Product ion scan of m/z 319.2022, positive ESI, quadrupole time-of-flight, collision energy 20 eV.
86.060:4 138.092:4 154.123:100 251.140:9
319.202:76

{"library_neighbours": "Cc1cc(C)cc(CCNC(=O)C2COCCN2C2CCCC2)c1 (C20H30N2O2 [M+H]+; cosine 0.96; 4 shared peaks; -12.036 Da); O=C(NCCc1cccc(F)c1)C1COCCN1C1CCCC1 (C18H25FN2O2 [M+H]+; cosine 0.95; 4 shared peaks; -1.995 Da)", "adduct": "[M+H]+", "candidate_formulas": "C15H27FN2O4 (-1.8 ppm), C18H26N2O3 (+1.8 ppm), C16H28F2N2S (+2.5 ppm), C17H31ClO3 (-3.9 ppm), C15H30N2O3S (-8.8 ppm); 17 CHNOPSFCl formulas within 10 ppm", "formula": "C18H26N2O3", "smiles": "O=C(NCCc1cccc(O)c1)C1COCCN1C1CCCC1", "name": "4-cyclopentyl-N-[2-(3-hydroxyphenyl)ethyl]morpholine-3-carboxamide"}
